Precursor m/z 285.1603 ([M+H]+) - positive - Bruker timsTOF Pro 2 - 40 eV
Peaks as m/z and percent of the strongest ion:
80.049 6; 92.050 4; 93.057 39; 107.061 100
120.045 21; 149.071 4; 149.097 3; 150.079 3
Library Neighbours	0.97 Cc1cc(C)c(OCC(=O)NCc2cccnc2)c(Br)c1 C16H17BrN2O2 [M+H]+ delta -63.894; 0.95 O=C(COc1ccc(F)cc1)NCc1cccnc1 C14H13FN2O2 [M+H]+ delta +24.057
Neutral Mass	284.1525
Formula	C17H20N2O2
Groups	amide; benzene ring; pyridine
Smiles	c1(C)cc(C)cc(C)c1OCC(=O)NCc1cccnc1
